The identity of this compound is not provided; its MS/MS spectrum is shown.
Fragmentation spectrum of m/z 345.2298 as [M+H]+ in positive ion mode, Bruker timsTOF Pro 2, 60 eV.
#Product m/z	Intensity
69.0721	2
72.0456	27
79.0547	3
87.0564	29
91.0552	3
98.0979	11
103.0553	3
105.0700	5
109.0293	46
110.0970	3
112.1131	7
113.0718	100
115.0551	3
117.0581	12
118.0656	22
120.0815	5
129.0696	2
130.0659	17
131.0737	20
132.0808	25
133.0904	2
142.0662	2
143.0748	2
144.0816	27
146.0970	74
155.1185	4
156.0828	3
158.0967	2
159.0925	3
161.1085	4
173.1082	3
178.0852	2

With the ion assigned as [M+H]+, the free molecule has mass 345.2298 - 1.0073 = 344.2225.
The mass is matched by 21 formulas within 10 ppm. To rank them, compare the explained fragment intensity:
C19H28N4O2 +3.8 ppm, 100%
C12H25FN10O +8.3 ppm, 78%
C16H29FN4O3 +0.4 ppm, 60%
On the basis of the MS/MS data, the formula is C19H28N4O2 (+3.8 ppm; 8 rings and double bonds).
The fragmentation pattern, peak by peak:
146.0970 C10H12N+, loss of C9H17N3O2
144.0816 C10H10N+, loss of C9H19N3O2
132.0808 C9H10N+, loss of C10H19N3O2
118.0656 C8H8N+, loss of C11H21N3O2
113.0718 C5H9N2O+, loss of C14H20N2O
87.0564 C3H7N2O+, loss of C16H22N2O
72.0456 C3H6NO+, loss of C16H23N3O
Q: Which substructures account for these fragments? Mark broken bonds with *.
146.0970 *CCN1CCc2ccccc21
144.0816 *CCN1CCc2ccccc21
132.0808 *CN1CCc2ccccc21
118.0656 *N1CCc2ccccc21
Correct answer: NC(=O)CN(CC(=O)NCCN1CCc2ccccc21)C1CCCC1 with formula C19H28N4O2
